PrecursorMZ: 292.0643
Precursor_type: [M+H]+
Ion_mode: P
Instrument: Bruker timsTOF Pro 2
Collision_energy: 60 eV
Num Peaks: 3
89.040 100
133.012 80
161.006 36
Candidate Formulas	C7H19ClN3O3PS (-1.0 ppm), C14H13NO4S (+1.7 ppm), C9H11ClF5N3 (+2.9 ppm); 47 CHNOPSFCl formulas within 10 ppm
Formula	C14H13NO4S
Fragments	161.006 C9H5OS+, 133.012 C8H5S+
Groups	carboxylic acid; amide; benzene ring; morpholine; thiophene
Smiles	O=C(O)C1COCCN1C(=O)c1csc2ccccc12
